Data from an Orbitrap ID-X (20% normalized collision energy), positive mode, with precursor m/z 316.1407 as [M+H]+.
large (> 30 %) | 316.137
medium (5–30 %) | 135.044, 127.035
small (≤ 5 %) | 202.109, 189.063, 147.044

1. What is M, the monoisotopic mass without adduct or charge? 315.1331
2. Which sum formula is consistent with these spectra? C15H17N5O3
3. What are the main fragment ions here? 135.044 C8H7O2+
4. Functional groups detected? tertiary amine, benzene ring, piperazine
5. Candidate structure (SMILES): O=c1nc(N2CCN(Cc3ccc4c(c3)OCO4)CC2)cn[nH]1
6. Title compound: 5-[4-(1,3-benzodioxol-5-ylmethyl)-1-piperazinyl]-1,2,4-triazin-3(2H)-one
